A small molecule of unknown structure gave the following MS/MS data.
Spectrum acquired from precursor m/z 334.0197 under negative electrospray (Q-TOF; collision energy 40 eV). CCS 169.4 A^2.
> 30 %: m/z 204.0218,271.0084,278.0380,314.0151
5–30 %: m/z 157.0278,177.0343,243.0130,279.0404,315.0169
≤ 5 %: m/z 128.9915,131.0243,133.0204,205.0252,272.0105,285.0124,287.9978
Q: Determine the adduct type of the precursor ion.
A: [M-H]-
Q: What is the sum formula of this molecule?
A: C15H8ClF2N3O2
Q: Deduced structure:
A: c12cc(NC(=O)c3cccc(Cl)c3F)c(F)cc1nc[nH]c2=O
Q: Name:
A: 3-chloro-2-fluoro-N-(7-fluoro-4-oxo-3,4-dihydroquinazolin-6-yl)benzamide
